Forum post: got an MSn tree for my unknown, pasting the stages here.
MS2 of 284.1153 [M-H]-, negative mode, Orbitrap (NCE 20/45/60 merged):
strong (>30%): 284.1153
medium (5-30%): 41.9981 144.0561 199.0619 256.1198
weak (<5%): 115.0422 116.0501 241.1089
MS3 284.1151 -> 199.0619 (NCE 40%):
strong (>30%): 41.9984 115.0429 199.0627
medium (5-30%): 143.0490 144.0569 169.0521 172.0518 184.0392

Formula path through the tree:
C14H14N5O2- -(C4H7NO)-> C10H7N4O-
- What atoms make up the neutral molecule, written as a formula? C14H15N5O2
- What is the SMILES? O=C1CN(C(=O)c2cn[nH]c2-c2ccncc2)CCCN1
